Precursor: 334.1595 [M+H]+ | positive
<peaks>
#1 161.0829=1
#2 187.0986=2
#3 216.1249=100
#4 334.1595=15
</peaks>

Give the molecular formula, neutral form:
C15H17F2N7
2D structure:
n1c(C)cc(C#N)nc1N1CCN(Cc2nccn2C(F)F)CC1
Which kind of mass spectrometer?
Bruker timsTOF Pro 2
Energy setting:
20 eV
